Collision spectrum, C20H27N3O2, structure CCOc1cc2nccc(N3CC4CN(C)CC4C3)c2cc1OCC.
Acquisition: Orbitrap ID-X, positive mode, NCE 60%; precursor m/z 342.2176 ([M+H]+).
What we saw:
(44.0492 | 5)
(58.0648 | 15)
(82.0647 | 4)
(110.0960 | 3)
(125.1068 | 5)
(134.0596 | 5)
(161.0467 | 6)
(162.0546 | 100)
(174.0548 | 40)
(189.0656 | 8)
(190.0860 | 45)
(201.0656 | 6)
(203.0812 | 4)
(215.0814 | 8)
(218.1175 | 12)
(229.0972 | 6)
(241.0970 | 3)
(244.1081 | 6)
(257.1285 | 4)
(298.1555 | 7)
